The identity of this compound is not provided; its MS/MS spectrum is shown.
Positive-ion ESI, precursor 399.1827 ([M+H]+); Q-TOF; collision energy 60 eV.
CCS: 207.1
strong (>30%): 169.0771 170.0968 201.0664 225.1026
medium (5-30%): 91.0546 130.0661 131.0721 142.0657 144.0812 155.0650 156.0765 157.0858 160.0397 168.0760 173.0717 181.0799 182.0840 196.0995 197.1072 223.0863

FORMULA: C24H22N4O2
SMILES: Cc1ccccc1-n1nc(C(=O)Nc2cccc3c(=O)n(C)ccc23)c2c1CCC2
